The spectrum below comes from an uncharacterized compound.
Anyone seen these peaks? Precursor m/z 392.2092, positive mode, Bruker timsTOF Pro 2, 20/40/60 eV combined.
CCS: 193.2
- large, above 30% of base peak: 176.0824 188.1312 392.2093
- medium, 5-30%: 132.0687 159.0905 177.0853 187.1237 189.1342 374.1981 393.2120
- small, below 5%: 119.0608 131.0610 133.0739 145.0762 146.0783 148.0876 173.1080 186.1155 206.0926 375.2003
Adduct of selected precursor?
[M+H]+
Formula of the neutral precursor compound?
C22H25N5O2
Substructure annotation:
amide, lactam, aniline nitrogen, benzene ring, pyridine, piperidine, piperazine
What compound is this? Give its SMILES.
O=C1CN(c2ccnc(C(=O)N3CC4CCCCN4c4ccccc43)c2)CCN1
